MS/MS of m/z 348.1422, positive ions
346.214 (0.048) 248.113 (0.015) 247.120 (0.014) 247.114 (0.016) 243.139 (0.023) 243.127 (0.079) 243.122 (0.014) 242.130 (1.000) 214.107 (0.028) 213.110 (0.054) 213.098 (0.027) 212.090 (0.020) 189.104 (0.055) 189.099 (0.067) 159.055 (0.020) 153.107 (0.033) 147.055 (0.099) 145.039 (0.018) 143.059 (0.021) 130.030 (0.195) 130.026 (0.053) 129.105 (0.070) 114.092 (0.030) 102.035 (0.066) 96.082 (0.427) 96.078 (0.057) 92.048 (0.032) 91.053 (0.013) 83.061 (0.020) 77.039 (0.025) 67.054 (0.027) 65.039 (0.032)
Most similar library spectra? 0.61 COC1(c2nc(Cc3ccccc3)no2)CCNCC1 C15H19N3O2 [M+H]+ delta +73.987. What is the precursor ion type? [M+Na]+. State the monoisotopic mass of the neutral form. 325.1539. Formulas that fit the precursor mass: C16H23NO6 (+1.4 ppm), C17H19N5O2 (-2.8 ppm), C16H24ClN3O2 (-8.4 ppm), C14H22F3NO4 (+8.9 ppm), C20H23NOS (+9.1 ppm); 29 CHNOPSFCl formulas within 10 ppm. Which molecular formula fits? C17H19N5O2. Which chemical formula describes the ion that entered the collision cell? C17H19N5NaO2+. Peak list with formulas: 242.130 C14H16N3O+; 130.030 C8H4NO+; 96.082 C6H10N+. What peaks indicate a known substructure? 77.039 = phenyl. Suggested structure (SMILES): Cc1nc(CN2CCCC(NC(=O)c3cccc(C#N)c3)C2)no1. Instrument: Bruker timsTOF Pro 2. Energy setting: 20/40/60 eV combined. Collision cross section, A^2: 190.7.
